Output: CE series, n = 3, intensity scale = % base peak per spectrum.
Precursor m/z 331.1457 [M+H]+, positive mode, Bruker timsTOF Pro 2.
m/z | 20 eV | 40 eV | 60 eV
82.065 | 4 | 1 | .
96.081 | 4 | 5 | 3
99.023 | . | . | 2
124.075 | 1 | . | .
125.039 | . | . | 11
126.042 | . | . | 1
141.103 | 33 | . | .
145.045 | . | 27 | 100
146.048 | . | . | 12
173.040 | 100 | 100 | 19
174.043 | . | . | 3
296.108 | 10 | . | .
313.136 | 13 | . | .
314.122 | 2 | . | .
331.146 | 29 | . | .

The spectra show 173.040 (C11H6FO+) as the strongest signal at low energy, with 145.045 (C10H6F+) taking its place at high energy.
Question: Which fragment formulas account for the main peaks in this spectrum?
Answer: 313.136 C18H18FN2O2+; 296.108 C18H15FNO2+; 173.040 C11H6FO+; 145.045 C10H6F+; 141.103 C7H13N2O+; 125.039 C10H5+
Question: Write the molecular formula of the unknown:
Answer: C18H19FN2O3
Question: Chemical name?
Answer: 2-[1-(4-fluoronaphthalene-1-carbonyl)-3-hydroxypiperidin-3-yl]acetamide
Question: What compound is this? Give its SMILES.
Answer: NC(=O)CC1(O)CCCN(C(=O)c2ccc(F)c3ccccc23)C1
